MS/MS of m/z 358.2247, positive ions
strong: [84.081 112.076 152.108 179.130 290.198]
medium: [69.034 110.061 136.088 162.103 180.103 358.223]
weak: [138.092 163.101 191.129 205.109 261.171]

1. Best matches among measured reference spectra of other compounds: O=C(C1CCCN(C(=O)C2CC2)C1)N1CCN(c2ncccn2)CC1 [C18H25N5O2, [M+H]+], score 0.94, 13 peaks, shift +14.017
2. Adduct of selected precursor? [M+H]+
3. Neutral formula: C19H27N5O2
4. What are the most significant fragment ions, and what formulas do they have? 179.130 C9H15N4+; 112.076 C6H10NO+; 84.081 C5H10N+
5. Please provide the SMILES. Cc1nccc(N2CCN(C(=O)C3CCCN(C(=O)C4CC4)C3)CC2)n1
6. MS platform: Bruker timsTOF Pro 2
7. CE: 40 eV
8. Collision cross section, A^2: 180.3
